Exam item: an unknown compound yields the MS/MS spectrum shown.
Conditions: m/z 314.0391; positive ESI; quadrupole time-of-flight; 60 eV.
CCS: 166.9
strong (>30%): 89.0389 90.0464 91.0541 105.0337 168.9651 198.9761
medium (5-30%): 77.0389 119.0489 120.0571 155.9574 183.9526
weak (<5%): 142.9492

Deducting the [M+H]+ adduct from the precursor gives 314.0391 - 1.0073 = 313.0318 Da.
The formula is C13H16BrNO3 (+1.5 ppm, RDBE 6).
Consistent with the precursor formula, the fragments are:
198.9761 C8H8BrO+, loss of C5H9NO2
168.9651 C7H6Br+, loss of C6H11NO3
120.0571 C8H8O+, loss of C5H9BrNO2
105.0337 C7H5O+, loss of C6H12BrNO2
91.0541 C7H7+, loss of C6H10BrNO3; benzyl/tropylium
90.0464 C7H6+, loss of C6H11BrNO3
89.0389 C7H5+, loss of C6H12BrNO3
Confirmed: COc1cc(Br)cc(CNC(=O)C2(O)CCC2)c1 (C13H16BrNO3).
